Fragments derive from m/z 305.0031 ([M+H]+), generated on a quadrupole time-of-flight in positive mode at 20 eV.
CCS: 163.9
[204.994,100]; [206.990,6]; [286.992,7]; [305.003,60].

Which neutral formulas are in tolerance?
C11H7F3N2OS2 (+2.1 ppm), C16HF5O (+3.5 ppm), C11H2F2N6OS (-6.8 ppm), C8H14ClO6PS (+6.9 ppm), C6H5F4N4O4P (-8.7 ppm); 75 CHNOPSFCl formulas within 10 ppm
Elemental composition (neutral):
C11H7F3N2OS2
Name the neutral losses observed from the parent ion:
H2O (water) to 286.992
Assigned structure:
O=C(Nc1nccs1)c1ccc(SC(F)(F)F)cc1
